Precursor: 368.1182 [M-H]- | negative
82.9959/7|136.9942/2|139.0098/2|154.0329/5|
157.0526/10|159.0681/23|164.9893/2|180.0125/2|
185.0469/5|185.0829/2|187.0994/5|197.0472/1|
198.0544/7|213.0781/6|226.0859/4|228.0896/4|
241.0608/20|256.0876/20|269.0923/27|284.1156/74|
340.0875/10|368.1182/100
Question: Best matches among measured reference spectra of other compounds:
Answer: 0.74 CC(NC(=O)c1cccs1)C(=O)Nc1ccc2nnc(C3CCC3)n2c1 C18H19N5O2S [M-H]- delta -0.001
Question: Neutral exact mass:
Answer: 369.1259
Question: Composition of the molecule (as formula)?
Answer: C18H19N5O2S
Question: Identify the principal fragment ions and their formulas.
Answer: 284.1156 C14H14N5O2-; 269.0923 C13H11N5O2-; 241.0608 C11H7N5O2-; 159.0681 C8H7N4-; 157.0526 C8H5N4-
Question: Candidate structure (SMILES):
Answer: CN(CC(=O)Nc1ccc2nnc(C3CCC3)n2c1)C(=O)c1cccs1
Question: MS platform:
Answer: Bruker timsTOF Pro 2
Question: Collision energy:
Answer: stepped 20/40/60 eV
Question: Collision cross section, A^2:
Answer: 194.1
